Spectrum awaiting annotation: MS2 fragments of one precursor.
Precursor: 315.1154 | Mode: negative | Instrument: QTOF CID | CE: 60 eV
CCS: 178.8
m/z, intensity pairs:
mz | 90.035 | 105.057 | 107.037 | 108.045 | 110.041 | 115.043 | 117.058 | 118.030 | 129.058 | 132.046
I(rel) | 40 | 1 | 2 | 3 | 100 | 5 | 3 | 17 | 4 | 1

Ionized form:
[M-H]-
Composition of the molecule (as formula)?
C17H17FN2O3
Structure, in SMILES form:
Cc1ccc(C(=O)OC)cc1NCC(=O)Nc1ccccc1F
